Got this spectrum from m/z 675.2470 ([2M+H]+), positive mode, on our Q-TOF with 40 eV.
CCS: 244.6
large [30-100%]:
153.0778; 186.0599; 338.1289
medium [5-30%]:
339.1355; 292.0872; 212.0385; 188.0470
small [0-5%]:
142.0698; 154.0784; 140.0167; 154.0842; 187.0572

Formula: C14H19N5O3S
Precursor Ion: C28H39N10O6S2+
Fragments: 153.0778 C6H9N4O+, 142.0698 C7H12NS+, 140.0167 C6H6NOS+
Smiles: CCOC(=O)c1sc(NC(=O)NCCCc2nc[nH]n2)cc1C
